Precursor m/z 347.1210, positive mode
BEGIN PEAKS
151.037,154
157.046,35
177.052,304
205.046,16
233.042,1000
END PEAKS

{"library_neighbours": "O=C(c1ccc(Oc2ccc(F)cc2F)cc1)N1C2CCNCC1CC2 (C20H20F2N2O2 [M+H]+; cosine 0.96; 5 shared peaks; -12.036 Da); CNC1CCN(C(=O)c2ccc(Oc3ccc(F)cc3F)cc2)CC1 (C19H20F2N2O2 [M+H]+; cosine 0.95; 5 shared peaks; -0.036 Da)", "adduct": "[M+H]+", "formula": "C18H16F2N2O3", "smiles": "O=C1CCN(C(=O)c2ccc(Oc3ccc(F)cc3F)cc2)CCN1", "instrument": "Bruker timsTOF Pro 2", "collision_energy": "20/40/60 eV combined", "ccs": "183.8"}
